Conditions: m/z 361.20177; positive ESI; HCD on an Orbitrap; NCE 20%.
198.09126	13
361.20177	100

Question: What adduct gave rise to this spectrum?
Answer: [M+H]+
Question: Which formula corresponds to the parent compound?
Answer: C22H24N4O
Question: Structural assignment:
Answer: Cc1cc(C)c2nc(C)cc(C(=O)N3CCN(c4ccccn4)CC3)c2c1
Question: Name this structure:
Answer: 2,6,8-TRIMETHYL-4-[4-(PYRIDIN-2-YL)PIPERAZINE-1-CARBONYL]QUINOLINE
